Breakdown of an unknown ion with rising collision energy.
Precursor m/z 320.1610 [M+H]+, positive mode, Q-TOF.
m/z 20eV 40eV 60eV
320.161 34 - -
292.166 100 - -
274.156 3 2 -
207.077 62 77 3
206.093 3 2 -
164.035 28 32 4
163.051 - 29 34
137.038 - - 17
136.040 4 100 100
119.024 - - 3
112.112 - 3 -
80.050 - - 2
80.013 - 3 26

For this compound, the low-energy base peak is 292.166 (C15H22N3O3+) and the high-energy base peak is 136.040 (C7H6NO2+).
{"fragments": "292.166 C15H22N3O3+, 207.077 C10H11N2O3+, 164.035 C8H6NO3+, 163.051 C8H7N2O2+, 136.040 C7H6NO2+, 80.013 C4H2NO+", "formula": "C16H21N3O4", "smiles": "CC(C)CC1C(=O)NCCN1C(=O)c1ccc2c(n1)OCCO2"}
